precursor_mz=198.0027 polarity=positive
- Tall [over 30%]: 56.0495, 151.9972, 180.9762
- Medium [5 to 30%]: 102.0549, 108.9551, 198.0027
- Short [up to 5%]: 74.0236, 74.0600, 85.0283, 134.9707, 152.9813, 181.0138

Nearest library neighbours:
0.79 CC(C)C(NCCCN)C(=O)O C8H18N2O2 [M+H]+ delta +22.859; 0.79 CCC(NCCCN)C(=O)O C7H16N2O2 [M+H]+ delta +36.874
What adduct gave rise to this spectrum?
[M+H]+
From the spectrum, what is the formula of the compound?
C5H11NO2Se
Biosynthesis-based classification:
Amino acids and Peptides > Small peptides > Aminoacids
Structure, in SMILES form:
C[Se]CCC(N)C(=O)O
Name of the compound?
L-selenomethionine
Reported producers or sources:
Homo sapiens, Allium sativum
Which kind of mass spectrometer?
Orbitrap ID-X
CE:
NCE 15%
